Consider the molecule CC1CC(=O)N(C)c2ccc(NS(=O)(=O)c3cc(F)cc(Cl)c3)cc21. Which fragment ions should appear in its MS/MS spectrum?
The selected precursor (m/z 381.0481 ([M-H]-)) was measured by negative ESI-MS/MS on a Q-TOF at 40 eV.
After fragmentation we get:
++ 5-30%: 338.030 [C15H12ClFN2O2S-], 365.018 [C16H11ClFN2O3S-], 366.025 [C16H12ClFN2O3S-]
+++ 30-100%: 189.104 [C11H13N2O-], 192.953 [C6H3ClFO2S-], 302.064 [C16H13FNO2S-], 317.088, 381.049 [C17H15ClFN2O3S-]
